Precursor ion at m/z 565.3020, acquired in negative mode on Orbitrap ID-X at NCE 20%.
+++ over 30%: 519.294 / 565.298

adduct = [M+HCOO]-
neutral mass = 520.3036
formula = C29H44O8
precursor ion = C30H45O10-
class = Lipids and lipid-like molecules > Prenol lipids > Triterpenoids
np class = Terpenoids > Steroids
groups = lactone; ketone; alcohol; steroid-type tetracycle
smiles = CC1OC(=O)C(C)C1CC(O)C(C)(O)C1CCC2(O)C3=CC(=O)C4CC(O)C(O)CC4(C)C3CCC12C
name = Cyasterone
main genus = Ajuga
